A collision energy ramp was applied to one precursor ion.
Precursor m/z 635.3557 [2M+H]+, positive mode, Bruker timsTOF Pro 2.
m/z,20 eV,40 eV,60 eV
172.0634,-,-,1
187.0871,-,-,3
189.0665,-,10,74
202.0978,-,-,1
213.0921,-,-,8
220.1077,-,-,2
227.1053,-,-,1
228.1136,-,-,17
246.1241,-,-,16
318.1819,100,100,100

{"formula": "C17H23N3O3", "smiles": "CCOC1CC(N(C)C(=O)c2ccc3c(c2)nc(CO)n3C)C1"}
